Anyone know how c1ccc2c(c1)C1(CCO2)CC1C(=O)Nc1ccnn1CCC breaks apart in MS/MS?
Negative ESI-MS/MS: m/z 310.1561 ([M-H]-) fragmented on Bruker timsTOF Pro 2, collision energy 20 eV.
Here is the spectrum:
#peak_mz  INTENSITY  annotation
82.042  0.08  C3H4N3-
124.088  0.39  C6H10N3-
141.071  0.03  C11H9-
159.081  0.69  C11H11O-
185.061  0.17  C12H9O2-
310.157  1.00  C18H20N3O2-
CCS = 177.4
